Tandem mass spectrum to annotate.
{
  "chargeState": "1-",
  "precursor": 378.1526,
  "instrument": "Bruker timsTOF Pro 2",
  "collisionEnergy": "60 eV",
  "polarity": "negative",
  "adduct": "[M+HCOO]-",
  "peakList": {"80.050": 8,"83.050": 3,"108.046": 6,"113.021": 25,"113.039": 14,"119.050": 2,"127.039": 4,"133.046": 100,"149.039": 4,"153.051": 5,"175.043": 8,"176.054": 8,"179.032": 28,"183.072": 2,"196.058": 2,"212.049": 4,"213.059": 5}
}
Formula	C19H21F2NO2
Smiles	C(=O)(NC1C2CCOC2C12CCC2)C1CC1c1cccc(F)c1F
